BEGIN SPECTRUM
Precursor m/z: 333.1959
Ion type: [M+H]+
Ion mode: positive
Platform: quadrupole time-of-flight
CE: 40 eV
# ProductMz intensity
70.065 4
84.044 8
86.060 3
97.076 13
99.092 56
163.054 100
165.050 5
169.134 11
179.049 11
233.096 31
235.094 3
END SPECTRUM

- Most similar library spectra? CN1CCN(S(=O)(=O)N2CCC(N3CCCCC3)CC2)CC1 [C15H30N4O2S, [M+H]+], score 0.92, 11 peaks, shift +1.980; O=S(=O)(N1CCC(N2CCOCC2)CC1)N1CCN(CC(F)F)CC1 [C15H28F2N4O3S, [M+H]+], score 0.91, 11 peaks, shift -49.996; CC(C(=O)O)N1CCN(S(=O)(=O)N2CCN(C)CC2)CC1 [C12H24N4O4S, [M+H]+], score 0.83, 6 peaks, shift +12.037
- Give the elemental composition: C14H28N4O3S
- What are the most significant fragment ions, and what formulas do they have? 233.096 C9H17N2O3S+; 99.092 C5H11N2+; 97.076 C5H9N2+
- 2D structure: CN1CCN(S(=O)(=O)N2CCC(N3CCOCC3)CC2)CC1
- Any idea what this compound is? 4-{1-[(4-methylpiperazin-1-yl)sulfonyl]piperidin-4-yl}morpholine
